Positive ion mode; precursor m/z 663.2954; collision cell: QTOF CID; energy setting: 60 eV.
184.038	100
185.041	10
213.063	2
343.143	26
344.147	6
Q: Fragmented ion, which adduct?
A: [2M+Na]+
Q: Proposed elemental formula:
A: C20H20N2O2
Q: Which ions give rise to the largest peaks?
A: 343.143 C20H20N2NaO2+; 184.038 C9H7NNaO2+
Q: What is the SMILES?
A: C1CC(c2ccccc2)=CCN1C(=O)c1cc2c([nH]c1=O)CCC2
